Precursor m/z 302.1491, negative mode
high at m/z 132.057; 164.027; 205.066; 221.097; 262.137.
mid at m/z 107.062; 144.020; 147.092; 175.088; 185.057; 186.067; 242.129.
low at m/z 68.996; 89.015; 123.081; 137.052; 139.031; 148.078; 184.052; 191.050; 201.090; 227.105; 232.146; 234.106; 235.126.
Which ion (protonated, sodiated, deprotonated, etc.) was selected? [M-H]-
Monoisotopic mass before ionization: 303.1558
Composition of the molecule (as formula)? C14H20F3N3O
Fragment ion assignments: 262.137 C14H17FN3O-; 221.097 C11H12FN3O-; 205.066 C10H8FN3O-; 175.088 C10H11N2O-; 132.057 C7H6N3-
Q: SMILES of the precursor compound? CC(C)(C)CC(NC(=O)c1cc(C2CC2)[nH]n1)C(F)(F)F
Best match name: 5-cyclopropyl-N-(1,1,1-trifluoro-4,4-dimethylpentan-2-yl)-1H-pyrazole-3-carboxamide
Instrument: Bruker timsTOF Pro 2
Energy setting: 40 eV
CCS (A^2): 173.4
